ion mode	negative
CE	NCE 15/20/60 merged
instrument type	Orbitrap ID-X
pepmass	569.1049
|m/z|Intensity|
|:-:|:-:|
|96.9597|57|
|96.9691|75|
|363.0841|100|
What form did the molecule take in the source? [M+HCOO]-
Which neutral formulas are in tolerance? C23H20ClF3N4O5 (-1.4 ppm), C24H18F2N6O4S (-2.2 ppm), C12H25ClF4N6O8S (-2.3 ppm), C14H28Cl2FN8O4PS (+2.7 ppm), C21H28Cl2F2N4OS2 (+3.3 ppm); 326 CHNOPSFCl formulas within 5 ppm
What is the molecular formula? C23H20ClF3N4O5
What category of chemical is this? Purines and purine derivatives
Can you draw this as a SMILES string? O(c1cccc(Oc2nc3c(c(=O)n(CCCO)c(=O)n3C)n2Cc2ccc(Cl)cc2)c1)C(F)(F)F
